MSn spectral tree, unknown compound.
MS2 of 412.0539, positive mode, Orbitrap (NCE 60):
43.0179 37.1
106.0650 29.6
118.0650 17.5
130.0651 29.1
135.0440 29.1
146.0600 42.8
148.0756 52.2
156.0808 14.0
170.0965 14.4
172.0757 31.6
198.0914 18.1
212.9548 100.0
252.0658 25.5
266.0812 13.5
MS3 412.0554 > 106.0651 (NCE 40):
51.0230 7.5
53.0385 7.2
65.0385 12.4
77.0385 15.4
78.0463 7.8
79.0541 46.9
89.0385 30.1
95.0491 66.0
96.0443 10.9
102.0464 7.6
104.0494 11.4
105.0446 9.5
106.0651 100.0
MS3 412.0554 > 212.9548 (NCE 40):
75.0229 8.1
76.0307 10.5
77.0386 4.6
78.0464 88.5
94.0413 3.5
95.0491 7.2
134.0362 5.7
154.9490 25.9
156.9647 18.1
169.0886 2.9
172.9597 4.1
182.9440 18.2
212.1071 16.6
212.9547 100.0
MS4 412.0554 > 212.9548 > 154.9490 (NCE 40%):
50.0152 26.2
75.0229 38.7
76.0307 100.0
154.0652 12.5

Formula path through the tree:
C21H19BrNO3+ -(C14H11BrO3)-> C7H8N+
C21H19BrNO3+ -(C13H13NO)-> C8H6BrO2+ -(C2H2O2)-> C6H4Br+
Ionized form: [M+H]+. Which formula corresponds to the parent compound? C21H18BrNO3. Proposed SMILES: CC(=O)c1ccc2c(c1)C1C=CCC1C(c1cc3c(cc1Br)OCO3)N2. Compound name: GPR30 Agonist, G-1.
